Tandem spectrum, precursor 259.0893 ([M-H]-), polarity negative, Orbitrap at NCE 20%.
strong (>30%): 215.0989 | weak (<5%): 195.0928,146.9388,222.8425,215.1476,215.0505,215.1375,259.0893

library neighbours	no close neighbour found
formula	C14H13FN2O2
precursor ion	C14H12FN2O2-
fragments	215.0989 C13H12FN2-
neutral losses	CO2 (carbon dioxide) to 215.0989
rdbe	9
groups	carboxylic acid; benzene ring; imidazole; aryl fluoride
smiles	Cc1cc(F)c(C(=O)O)cc1-n1cnc(C2CC2)c1
